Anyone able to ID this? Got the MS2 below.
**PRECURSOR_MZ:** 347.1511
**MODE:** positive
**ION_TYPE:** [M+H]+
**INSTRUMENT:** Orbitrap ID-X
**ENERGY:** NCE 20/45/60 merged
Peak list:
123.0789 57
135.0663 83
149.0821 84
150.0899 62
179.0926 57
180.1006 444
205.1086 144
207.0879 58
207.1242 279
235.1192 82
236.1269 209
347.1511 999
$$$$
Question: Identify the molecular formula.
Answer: C17H19FN4O3
Question: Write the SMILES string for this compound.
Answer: CC(Oc1ccc(F)cc1)C(=O)Nc1cc(N2CCOCC2)ncn1
